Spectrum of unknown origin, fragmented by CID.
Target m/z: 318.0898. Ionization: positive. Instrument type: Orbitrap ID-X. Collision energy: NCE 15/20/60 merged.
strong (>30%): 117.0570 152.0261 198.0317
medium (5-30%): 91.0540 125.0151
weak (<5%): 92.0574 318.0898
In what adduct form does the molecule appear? [M+H]+. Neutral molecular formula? C17H16ClNO3. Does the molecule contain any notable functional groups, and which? carboxylic acid; ketone; aniline nitrogen; benzene ring; aryl chloride. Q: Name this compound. 2-(3-chloro-2-methylanilino)-4-oxo-4-phenylbutanoic acid. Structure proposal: Cc1c(Cl)cccc1NC(CC(=O)c1ccccc1)C(=O)O.
